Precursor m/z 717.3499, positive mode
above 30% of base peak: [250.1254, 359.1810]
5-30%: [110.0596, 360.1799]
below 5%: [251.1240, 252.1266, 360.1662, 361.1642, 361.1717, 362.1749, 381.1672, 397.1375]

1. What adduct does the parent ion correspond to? [2M+H]+
2. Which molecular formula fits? C20H26N2O2S
3. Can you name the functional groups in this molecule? amide; thioether; benzene ring; long alkyl chain
4. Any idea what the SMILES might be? Cc1noc(C)c1CSc1ccccc1C(=O)N1CCCCCCC1
5. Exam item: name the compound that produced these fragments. 1-(2-{[(3,5-dimethyl-1,2-oxazol-4-yl)methyl]sulfanyl}benzoyl)azocane
6. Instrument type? Bruker timsTOF Pro 2
7. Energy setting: 40 eV
8. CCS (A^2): 254.7
